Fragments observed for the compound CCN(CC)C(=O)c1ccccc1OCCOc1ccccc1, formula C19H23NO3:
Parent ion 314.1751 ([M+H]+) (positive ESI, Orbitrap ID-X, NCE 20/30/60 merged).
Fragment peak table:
- 30-100%: 95.0491 [C6H7O+],241.0860 [C15H13O3+],119.0489 [C8H7O+],91.0544 [C7H7+],314.1749 [C19H24NO3+]
- 5-30%: 123.0437 [C7H7O2+],121.0288 [C7H5O2+],100.1121,93.0700 [C7H9+],147.0440 [C9H7O2+],121.0649 [C8H9O+],103.0545 [C8H7+],107.0489 [C7H7O+]
- 0-5%: 77.0387 [C6H5+],194.1176 [C11H16NO2+],220.1333 [C13H18NO2+],53.0388 [C4H5+],72.0809 [C4H10N+]
